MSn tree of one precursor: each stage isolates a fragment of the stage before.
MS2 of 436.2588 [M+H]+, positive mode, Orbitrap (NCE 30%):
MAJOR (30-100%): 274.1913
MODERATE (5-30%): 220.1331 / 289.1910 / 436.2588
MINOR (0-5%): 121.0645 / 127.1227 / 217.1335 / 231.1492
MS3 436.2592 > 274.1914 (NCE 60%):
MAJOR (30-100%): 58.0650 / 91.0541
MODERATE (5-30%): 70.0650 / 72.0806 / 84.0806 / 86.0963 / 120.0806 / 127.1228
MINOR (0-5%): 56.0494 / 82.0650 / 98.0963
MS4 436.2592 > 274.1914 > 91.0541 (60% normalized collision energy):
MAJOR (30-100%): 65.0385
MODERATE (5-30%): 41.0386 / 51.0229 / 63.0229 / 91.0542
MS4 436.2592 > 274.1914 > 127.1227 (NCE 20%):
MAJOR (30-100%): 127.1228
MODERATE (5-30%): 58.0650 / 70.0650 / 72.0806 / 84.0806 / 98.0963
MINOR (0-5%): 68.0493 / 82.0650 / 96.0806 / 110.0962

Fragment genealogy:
C26H34N3O3+ -(C10H10O2)-> C16H24N3O+ -(C9H17N3O)-> C7H7+
C26H34N3O3+ -(C10H10O2)-> C16H24N3O+ -(C9H9NO)-> C7H15N2+
Q: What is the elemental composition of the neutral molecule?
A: C26H33N3O3
Q: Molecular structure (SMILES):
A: COc1ccccc1CCC(=O)N1CCCN(C2CCN(Cc3ccccc3)C2=O)CC1
Q: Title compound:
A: 1-BENZYL-3-{4-[3-(2-METHOXYPHENYL)PROPANOYL]-1,4-DIAZEPAN-1-YL}PYRROLIDIN-2-ONE
